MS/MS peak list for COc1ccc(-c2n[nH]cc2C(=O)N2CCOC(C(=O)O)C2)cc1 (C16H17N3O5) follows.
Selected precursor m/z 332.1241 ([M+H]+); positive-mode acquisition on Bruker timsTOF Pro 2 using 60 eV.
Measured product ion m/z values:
77.039	18	C6H5+
103.042	7
107.050	9	C7H7O+
119.050	9
130.049	15	C5H8NO3+
131.037	7
145.065	10
146.061	100
158.049	67	C9H6N2O+
174.056	61
186.043	32	C10H6N2O2+
201.067	40	C11H9N2O2+
Collision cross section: 174.8
